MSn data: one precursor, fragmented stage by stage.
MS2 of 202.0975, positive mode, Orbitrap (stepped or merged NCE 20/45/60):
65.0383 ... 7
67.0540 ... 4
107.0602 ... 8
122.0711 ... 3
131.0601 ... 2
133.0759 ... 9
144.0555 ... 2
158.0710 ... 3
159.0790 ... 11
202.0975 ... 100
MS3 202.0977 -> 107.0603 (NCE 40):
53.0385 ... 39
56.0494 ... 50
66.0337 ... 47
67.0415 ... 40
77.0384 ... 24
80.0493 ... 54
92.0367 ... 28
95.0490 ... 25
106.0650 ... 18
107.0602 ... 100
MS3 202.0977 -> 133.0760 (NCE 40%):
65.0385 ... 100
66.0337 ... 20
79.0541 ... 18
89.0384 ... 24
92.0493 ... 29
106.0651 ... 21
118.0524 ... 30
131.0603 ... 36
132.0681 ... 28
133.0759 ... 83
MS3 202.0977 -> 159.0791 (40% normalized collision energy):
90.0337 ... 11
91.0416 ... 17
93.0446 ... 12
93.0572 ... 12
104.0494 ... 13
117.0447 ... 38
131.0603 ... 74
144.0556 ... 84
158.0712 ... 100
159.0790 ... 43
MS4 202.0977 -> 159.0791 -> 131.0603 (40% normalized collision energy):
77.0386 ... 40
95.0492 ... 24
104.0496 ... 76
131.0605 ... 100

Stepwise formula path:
C11H12N3O+ -(C2H3O)-> C9H9N3+ -(CH2N)-> C8H7N2+
Q: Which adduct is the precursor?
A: [M+H-H2O]+
Q: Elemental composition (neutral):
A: C11H13N3O2
Q: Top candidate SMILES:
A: c1cc(-n2c(C)cc(C(=O)O)c2C)nn1C
